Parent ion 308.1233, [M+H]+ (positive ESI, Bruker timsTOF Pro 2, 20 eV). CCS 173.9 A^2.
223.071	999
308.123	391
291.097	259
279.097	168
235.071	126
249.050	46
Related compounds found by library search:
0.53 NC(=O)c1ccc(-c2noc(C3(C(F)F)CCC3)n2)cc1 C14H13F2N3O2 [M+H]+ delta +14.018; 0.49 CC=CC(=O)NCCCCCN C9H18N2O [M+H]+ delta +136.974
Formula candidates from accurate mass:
C9H18ClN7O3 (+0.2 ppm), C15H18FN3OS (+1.8 ppm), C12H19F2N3O2S (-1.9 ppm), C18H17N3S (+5.6 ppm), C13H22ClNO5 (-8.6 ppm); 36 CHNOPSFCl formulas within 10 ppm
What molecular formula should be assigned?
C15H18FN3OS
What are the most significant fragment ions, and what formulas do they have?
291.097 C15H16FN2OS+, 279.097 C14H16FN2OS+, 249.050 C12H10FN2OS+, 235.071 C12H12FN2S+, 223.071 C11H12FN2S+
Groups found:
amide; primary amine; benzene ring; thiazole; aryl fluoride
Resolved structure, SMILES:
Cc1nc(NC(=O)C(C)CN)sc1Cc1ccc(F)cc1
